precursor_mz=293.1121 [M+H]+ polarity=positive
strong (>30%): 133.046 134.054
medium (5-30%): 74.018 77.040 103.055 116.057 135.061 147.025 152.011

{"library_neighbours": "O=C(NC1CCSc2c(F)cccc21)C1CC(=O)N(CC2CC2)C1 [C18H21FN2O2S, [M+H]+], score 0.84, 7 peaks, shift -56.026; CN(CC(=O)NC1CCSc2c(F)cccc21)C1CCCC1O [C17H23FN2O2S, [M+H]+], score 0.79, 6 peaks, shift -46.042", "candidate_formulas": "C15H17FN2OS (+0.9 ppm), C10H12F4N6 (-3.9 ppm), C7H13F5N6O (-7.8 ppm), C15H12N6O (-8.3 ppm), C12H21O6P (-9.4 ppm); 36 CHNOPSFCl formulas within 10 ppm", "formula": "C15H17FN2OS", "fragments": "147.025 C9H7S+; 135.061 C9H8F+; 134.054 C9H7F+; 133.046 C9H6F+; 74.018 C3H6S+", "groups": "secondary amine, thioether, benzene ring, aryl fluoride", "smiles": "Cc1noc(C)c1CNC1CCSc2c(F)cccc21", "instrument": "Bruker timsTOF Pro 2", "collision_energy": "60 eV", "ccs": "164.9"}
